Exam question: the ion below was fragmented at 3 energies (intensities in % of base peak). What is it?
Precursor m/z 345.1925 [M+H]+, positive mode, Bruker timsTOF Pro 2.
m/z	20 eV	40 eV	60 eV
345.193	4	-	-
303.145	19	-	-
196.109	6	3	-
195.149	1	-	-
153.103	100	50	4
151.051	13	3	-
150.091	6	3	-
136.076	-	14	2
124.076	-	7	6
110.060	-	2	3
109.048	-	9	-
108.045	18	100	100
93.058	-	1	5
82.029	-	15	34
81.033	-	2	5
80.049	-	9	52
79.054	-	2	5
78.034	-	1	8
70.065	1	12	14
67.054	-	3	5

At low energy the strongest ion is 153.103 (C8H13N2O+), but at high energy 108.045 (C6H6NO+) outgrows it.
{"fragments": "303.145 C15H19N4O3+, 153.103 C8H13N2O+, 151.051 C7H7N2O2+, 136.076 C8H10NO+, 108.045 C6H6NO+, 82.029 C4H4NO+, 80.049 C5H6N+, 70.065 C4H8N+", "formula": "C18H24N4O3", "smiles": "Cc1cc(C2CCCN2C(=O)NCc2cccnc2OC(C)C)on1"}
